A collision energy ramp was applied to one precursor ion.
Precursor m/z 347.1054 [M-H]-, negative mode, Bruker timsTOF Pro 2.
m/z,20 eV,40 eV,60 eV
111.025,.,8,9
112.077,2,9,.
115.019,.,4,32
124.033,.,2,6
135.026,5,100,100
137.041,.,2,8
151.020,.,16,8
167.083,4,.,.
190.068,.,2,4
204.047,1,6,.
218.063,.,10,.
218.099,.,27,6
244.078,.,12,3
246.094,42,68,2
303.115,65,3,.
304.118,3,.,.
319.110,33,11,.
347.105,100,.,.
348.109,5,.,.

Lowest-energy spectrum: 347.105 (C17H16FN2O5-) on top. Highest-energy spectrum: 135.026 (C8H4FO-) on top.
FORMULA	C17H17FN2O5
SMILES	CNC(=O)C1CCC(C(=O)O)N(C(=O)c2coc3ccc(F)cc23)C1
